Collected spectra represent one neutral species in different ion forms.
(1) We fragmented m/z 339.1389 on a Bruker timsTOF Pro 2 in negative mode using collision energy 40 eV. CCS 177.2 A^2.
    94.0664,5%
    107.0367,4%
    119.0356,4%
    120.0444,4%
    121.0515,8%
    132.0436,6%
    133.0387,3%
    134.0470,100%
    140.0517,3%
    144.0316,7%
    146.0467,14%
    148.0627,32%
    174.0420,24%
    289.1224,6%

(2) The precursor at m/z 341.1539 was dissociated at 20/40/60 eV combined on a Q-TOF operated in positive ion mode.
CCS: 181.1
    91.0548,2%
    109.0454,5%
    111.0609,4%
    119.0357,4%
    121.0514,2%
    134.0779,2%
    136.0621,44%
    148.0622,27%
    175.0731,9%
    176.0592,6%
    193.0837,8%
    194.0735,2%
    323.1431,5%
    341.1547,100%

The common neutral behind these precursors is 340.1462 from 339.1389 as [M-H]-; 340.1466 from 341.1539 as [M+H]+.
FORMULA: C14H18F2N6O2
FRAGMENTS: from the [M-H]- precursor, 174.0420 C7H4N5O-; 148.0627 C6H6N5-; 146.0467 C6H4N5-; 134.0470 C5H4N5-; 121.0515 C5H5N4-
SMILES: Nc1ncnc2c1ncn2CC(=O)NC(CCO)C1CC(F)(F)C1
